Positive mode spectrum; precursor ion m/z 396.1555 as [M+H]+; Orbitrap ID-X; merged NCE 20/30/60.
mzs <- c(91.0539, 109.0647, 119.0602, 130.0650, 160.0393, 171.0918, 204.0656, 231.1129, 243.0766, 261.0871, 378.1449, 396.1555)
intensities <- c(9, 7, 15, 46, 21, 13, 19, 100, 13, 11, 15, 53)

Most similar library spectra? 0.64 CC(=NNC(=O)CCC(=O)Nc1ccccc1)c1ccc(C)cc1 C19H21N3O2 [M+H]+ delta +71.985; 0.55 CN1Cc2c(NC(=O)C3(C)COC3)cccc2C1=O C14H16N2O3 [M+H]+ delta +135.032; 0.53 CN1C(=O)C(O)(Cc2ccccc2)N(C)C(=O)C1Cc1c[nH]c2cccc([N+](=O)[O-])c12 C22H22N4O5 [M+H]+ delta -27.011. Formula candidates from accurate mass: C21H21N3O5 (+0.3 ppm), C18H25ClF3NO3 (+1.8 ppm), C13H25F4N3O4S (-5.0 ppm); 62 CHNOPSFCl formulas within 5 ppm. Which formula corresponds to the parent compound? C21H21N3O5. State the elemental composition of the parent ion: C21H22N3O5+. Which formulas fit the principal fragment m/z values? 378.1449 C21H20N3O4+; 231.1129 C13H15N2O2+; 204.0656 C11H10NO3+; 160.0393 C9H6NO2+; 130.0650 C9H8N+. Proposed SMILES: c1cccc2c1C(=O)N(CC(O)CNc1ccc(N3CCOCC3=O)cc1)C2=O.
